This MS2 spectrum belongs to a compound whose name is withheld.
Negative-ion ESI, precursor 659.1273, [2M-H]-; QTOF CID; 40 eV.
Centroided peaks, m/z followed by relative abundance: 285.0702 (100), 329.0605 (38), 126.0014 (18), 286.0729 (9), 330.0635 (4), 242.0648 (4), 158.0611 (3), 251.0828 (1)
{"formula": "C16H14N2O4S", "smiles": "NC(=O)c1ccc(C(=O)N2Cc3ccccc3CC2C(=O)O)s1"}
